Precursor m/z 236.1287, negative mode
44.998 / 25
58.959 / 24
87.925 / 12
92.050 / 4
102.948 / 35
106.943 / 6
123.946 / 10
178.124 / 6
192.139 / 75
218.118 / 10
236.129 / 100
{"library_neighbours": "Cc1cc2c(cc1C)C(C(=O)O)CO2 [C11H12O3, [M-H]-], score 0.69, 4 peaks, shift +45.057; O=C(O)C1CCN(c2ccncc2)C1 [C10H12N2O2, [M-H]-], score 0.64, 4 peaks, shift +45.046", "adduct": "[M-H]-", "neutral_mass": "237.1365", "candidate_formulas": "C11H21F2NS (-1.3 ppm), C8H20ClN5O (+1.4 ppm), C7H20N5O2P (+2.2 ppm), C13H19NO3 (-2.2 ppm), C6H16FN7O2 (+4.3 ppm)", "formula": "C13H19NO3", "smiles": "O=C(O)CNC(=O)C12CC3CC(CC(C3)C1)C2", "instrument": "Orbitrap ID-X", "collision_energy": "NCE 60"}
